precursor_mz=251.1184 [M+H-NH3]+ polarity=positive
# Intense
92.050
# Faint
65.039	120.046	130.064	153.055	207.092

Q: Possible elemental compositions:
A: C8H19ClFN7 (+0.8 ppm), C16H17N3O (+1.9 ppm), C15H22ClNO (-4.9 ppm), C12H23ClFNO2 (-9.2 ppm); 11 CHNOPSFCl formulas within 10 ppm
Q: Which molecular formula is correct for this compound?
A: C16H17N3O
Q: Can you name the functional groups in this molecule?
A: amide; primary amine; benzene ring; pyridine
Q: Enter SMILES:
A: Cc1cncc(C(=O)NC2Cc3ccccc3C2N)c1
Q: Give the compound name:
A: N-[(1R,2R)-1-amino-2,3-dihydro-1H-inden-2-yl]-5-methylpyridine-3-carboxamide
Q: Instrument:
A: Bruker timsTOF Pro 2
Q: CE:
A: 60 eV
Q: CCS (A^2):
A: 158.8
